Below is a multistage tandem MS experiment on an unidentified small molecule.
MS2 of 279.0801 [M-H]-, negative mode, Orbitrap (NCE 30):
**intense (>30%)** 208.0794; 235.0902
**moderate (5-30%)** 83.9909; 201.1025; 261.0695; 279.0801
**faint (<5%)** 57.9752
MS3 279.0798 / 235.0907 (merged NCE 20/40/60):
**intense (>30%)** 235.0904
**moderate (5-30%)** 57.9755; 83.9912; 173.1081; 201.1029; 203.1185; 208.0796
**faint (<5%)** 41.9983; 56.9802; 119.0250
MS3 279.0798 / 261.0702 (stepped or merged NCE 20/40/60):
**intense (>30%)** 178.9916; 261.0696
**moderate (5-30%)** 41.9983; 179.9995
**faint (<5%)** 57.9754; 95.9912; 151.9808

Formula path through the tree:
C13H15N2O3S-, minus CO2 gives C12H15N2OS-
C13H15N2O3S-, minus H2O gives C13H13N2O2S-
Formula	C13H16N2O3S
Name	1-(1,3-thiazole-4-carbonyl)-octahydro-1H-indole-2-carboxylic acid
Smiles	O=C(O)C1CC2CCCCC2N1C(=O)c1cscn1
